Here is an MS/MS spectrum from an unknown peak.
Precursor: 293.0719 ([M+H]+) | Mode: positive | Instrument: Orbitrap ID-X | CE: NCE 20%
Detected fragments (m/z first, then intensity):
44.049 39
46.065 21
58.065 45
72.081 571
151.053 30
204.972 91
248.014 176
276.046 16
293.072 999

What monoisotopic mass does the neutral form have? 292.0648. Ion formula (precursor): C11H18ClN2O3S+. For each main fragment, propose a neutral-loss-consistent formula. 248.014 C9H11ClNO3S+, 204.972 C7H6ClO3S+, 72.081 C4H10N+, 58.065 C3H8N+, 44.049 C2H6N+. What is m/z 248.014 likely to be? C9H11ClNO3S+. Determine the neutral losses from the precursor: C2H7N (dimethylamine or ethylamine) to 248.014. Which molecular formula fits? C11H17ClN2O3S. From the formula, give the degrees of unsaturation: 4. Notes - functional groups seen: methoxy; secondary amine; sulfonamide; benzene ring; aryl chloride. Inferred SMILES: CCNCCNS(=O)(=O)c1ccc(OC)c(Cl)c1.
